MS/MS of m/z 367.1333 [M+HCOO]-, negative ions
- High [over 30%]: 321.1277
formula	C16H22N2O3S
precursor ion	C17H23N2O5S-
fragments	321.1277 C16H21N2O3S-
smiles	CC(=O)Nc1ccc(S(=O)(=O)NCC2CC3CCC2C3)cc1
instrument	Orbitrap ID-X
collision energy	NCE 15
